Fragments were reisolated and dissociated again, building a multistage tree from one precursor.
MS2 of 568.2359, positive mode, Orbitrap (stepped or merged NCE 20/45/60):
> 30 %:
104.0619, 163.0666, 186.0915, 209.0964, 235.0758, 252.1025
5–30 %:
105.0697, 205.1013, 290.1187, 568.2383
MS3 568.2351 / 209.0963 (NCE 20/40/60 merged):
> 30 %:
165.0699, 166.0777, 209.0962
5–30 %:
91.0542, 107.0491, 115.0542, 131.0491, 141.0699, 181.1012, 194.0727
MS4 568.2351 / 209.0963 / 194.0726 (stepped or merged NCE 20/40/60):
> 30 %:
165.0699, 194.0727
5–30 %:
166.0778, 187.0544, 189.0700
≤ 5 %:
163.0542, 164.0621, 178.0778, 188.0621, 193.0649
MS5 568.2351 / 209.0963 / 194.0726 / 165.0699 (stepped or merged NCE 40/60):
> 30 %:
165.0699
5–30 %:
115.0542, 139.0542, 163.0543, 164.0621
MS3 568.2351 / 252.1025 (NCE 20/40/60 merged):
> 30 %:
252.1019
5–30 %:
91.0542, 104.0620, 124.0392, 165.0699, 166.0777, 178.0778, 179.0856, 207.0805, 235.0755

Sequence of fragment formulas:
C32H31FN5O4+, minus C17H18FN5O3 gives C15H13O+, minus CH3 gives C14H10O+, minus CHO gives C13H9+
adduct: [M+H]+
formula: C32H30FN5O4
smiles: C1(=O)CCC(N2Cc3c(OCc4ccc(CN5CCN(c6ccc(C#N)cc6F)CC5)cc4)cccc3C2=O)C(=O)N1
name: Mezigdomide
